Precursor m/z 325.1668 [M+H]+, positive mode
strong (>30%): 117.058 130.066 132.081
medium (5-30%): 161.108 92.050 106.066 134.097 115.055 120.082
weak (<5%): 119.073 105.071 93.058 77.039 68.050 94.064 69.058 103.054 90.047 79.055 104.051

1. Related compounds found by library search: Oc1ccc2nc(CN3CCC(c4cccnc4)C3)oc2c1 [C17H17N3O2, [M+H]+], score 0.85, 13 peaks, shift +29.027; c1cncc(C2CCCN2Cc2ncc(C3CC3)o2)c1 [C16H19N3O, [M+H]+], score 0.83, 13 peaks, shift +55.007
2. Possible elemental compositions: C18H20N4O2 (+2.8 ppm), C10H25ClN8S (-5.0 ppm), C23H20N2 (-9.6 ppm); 33 CHNOPSFCl formulas within 10 ppm
3. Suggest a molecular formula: C18H20N4O2
4. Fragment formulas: 161.108 C10H13N2+; 132.081 C9H10N+; 130.066 C9H8N+; 117.058 C8H7N+; 92.050 C6H6N+
5. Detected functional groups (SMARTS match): tertiary amine; pyridine; pyrrolidine; furan
6. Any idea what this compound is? 3-(1-{[5-(2,5-dimethylfuran-3-yl)-1,3,4-oxadiazol-2-yl]methyl}pyrrolidin-3-yl)pyridine
7. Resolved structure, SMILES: Cc1cc(-c2nnc(CN3CCC(c4cccnc4)C3)o2)c(C)o1
8. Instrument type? Bruker timsTOF Pro 2
9. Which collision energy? 60 eV
10. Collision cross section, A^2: 186.8
